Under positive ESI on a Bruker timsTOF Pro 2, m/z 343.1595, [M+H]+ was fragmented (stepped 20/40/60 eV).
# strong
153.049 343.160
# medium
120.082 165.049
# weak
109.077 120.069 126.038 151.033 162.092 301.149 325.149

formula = C18H22N4OS
smiles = CC(=O)Nc1ccc(CCNCc2c(C)nc3sc(C)cn23)cc1
